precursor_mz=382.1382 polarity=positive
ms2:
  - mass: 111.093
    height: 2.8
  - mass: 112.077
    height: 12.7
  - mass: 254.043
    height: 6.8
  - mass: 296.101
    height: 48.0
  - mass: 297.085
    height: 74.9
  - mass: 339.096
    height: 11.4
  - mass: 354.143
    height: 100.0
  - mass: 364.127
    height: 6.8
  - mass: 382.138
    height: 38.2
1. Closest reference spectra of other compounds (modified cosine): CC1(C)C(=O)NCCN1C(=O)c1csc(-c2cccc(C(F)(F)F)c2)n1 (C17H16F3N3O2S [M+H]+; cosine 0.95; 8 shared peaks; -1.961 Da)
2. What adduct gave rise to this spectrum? [M+H]+
3. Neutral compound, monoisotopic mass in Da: 381.1300
4. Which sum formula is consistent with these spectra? C18H18F3N3O3
5. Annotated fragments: 354.143 C17H19F3N3O2+, 339.096 C16H14F3N2O3+, 297.085 C14H12F3N2O2+, 296.101 C14H13F3N3O+, 112.077 C6H10NO+
6. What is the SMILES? Cc1oc(-c2cccc(C(F)(F)F)c2)nc1C(=O)N1CCNC(=O)C1(C)C
7. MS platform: Bruker timsTOF Pro 2
8. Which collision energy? 20 eV
9. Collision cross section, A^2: 190.8
